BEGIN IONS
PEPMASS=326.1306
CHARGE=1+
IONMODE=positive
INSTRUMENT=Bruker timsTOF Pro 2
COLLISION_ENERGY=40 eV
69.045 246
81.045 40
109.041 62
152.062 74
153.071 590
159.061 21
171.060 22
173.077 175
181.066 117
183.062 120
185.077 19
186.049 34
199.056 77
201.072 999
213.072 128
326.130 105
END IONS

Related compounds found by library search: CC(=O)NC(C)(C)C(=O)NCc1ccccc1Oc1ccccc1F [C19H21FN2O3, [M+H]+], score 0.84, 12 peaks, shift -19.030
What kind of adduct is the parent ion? [M+H]+
Which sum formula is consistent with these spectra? C18H16FN3O2
Top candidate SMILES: O=C(Cn1ccnc1)NCc1ccccc1Oc1ccccc1F
